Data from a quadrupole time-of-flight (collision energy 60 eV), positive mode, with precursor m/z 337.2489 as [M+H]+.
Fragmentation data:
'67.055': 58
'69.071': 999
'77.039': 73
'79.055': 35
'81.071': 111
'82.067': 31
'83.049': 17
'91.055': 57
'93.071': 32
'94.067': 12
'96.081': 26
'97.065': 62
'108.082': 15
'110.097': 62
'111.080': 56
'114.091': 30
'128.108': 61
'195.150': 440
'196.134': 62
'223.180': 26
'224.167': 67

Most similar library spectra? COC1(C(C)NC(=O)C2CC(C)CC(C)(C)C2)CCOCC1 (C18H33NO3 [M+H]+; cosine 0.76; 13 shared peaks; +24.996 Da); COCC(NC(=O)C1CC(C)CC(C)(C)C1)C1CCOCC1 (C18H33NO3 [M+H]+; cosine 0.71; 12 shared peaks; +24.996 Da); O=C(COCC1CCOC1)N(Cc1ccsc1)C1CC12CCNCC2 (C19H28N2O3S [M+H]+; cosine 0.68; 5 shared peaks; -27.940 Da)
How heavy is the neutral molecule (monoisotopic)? 336.2413
Which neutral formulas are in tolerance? C19H32N2O3 (+1.0 ppm), C12H32N8OS (-1.1 ppm), C17H34F2N2S (+1.6 ppm), C17H37O4P (-3.9 ppm), C13H33N6O2P (+4.1 ppm); 16 CHNOPSFCl formulas within 10 ppm
Which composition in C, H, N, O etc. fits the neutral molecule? C19H32N2O3
What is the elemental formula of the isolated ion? C19H33N2O3+
Identify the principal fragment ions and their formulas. 195.150 C11H19N2O+, 81.071 C6H9+, 69.071 C5H9+
Give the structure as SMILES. CC1(C(=O)NCC2(CNC(=O)C3(C)CCC3)CCOCC2)CCC1
Name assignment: 1-methyl-N-[(4-{[(1-methylcyclobutyl)formamido]methyl}oxan-4-yl)methyl]cyclobutane-1-carboxamide
